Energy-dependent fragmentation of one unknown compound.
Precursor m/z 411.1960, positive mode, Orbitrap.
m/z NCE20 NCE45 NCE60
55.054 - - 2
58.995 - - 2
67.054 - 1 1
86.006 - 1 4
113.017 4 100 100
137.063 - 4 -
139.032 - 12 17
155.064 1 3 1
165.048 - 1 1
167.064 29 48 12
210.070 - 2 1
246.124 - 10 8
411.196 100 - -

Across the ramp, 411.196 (C21H27N6OS+) is the base peak at the low end and 113.017 (C4H5N2S+) at the high end.
{"adduct": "[M+H]+", "formula": "C21H26N6OS", "smiles": "C1CC(NC(=O)c2nc(C)n(-c3ccccc3C(C)C)n2)CCN1c1nccs1"}
